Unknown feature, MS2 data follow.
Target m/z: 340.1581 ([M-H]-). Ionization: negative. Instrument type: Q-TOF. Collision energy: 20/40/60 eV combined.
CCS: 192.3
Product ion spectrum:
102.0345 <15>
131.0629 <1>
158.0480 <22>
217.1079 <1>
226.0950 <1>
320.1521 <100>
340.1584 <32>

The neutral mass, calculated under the [M-H]- assumption, is 340.1581 + 1.0073 = 341.1654 Da.
Accurate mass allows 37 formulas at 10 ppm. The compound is C18H20FN5O (+0.6 ppm, 11 rings plus double bonds).
Interpreting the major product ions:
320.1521 C18H18N5O-, loss of hydrogen fluoride (FH)
102.0345 C7H4N-, loss of C11H15FN4O
What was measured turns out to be Cn1cc(CN2CC(F)CC2CNC(=O)c2ccc(C#N)cc2)cn1, i.e. C18H20FN5O.
